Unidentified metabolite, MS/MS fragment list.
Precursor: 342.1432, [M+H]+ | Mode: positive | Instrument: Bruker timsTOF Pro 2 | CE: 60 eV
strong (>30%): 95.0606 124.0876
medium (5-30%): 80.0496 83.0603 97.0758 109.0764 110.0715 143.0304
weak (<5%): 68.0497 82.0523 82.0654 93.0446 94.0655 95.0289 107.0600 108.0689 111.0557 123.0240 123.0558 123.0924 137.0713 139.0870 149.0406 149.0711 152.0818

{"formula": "C16H18F3N3O2", "smiles": "n1cc(CN(C)C(=O)C(C)Oc2ccccc2C(F)(F)F)cn1C"}
